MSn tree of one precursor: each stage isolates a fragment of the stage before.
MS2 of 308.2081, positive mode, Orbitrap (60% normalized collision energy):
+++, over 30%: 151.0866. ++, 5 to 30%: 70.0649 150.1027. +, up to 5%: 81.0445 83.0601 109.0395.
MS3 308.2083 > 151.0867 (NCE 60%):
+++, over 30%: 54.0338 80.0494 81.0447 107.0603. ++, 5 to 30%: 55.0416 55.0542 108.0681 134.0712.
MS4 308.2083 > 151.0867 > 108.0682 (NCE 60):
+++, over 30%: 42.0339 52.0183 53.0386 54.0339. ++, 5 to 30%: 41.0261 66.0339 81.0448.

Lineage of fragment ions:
C15H26N5O2+ -(C7H15N3O)-> C8H11N2O+ -(C2H3O)-> C6H8N2+
{"adduct": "[M+H]+", "formula": "C15H25N5O2", "smiles": "CCNC(=O)N1CCC(NC(=O)c2cc(C(C)C)nn2C)C1"}
